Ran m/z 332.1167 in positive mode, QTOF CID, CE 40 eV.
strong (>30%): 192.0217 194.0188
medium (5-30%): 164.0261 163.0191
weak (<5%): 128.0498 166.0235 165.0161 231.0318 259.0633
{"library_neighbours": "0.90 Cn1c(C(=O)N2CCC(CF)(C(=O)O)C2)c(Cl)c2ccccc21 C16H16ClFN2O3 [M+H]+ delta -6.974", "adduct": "[M+H]+", "neutral_mass": "331.1088", "formula": "C17H18ClN3O2", "rdbe": "10", "smiles": "CN(C)C(=O)C1CCCN1C(=O)c1ccc(Cl)c2ncccc12", "name": "1-(8-chloroquinoline-5-carbonyl)-N,N-dimethylpyrrolidine-2-carboxamide"}
